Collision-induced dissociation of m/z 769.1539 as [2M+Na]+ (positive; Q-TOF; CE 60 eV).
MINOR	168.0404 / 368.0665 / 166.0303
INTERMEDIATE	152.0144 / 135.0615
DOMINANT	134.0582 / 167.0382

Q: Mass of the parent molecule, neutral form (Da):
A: 373.0820
Q: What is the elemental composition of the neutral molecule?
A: C14H14F3N5O2S
Q: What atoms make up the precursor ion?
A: C28H28F6N10NaO4S2+
Q: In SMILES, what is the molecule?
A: O=C1NCCCCC1Sc1nnnn1-c1ccc(OC(F)(F)F)cc1
